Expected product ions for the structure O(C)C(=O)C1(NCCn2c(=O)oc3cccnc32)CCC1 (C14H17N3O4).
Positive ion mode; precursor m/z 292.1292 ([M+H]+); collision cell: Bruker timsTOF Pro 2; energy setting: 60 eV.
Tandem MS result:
mz 78.0341 abund 96.0 [C5H4N+]
mz 92.0501 abund 100.0 [C6H6N+]
mz 96.0817 abund 16.0 [C6H10N+]
mz 117.0454 abund 16.9 [C7H5N2+]
mz 119.0612 abund 69.0 [C7H7N2+]
mz 135.0562 abund 33.4 [C7H7N2O+]
mz 137.0352 abund 19.5 [C6H5N2O2+]
mz 163.0505 abund 19.2 [C8H7N2O2+]
Ion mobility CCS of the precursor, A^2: 164.7
